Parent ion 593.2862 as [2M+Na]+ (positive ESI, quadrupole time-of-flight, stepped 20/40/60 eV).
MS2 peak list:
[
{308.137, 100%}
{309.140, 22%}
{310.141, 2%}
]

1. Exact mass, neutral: 285.1477
2. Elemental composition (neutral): C16H19N3O2
3. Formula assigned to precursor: C32H38N6NaO4+
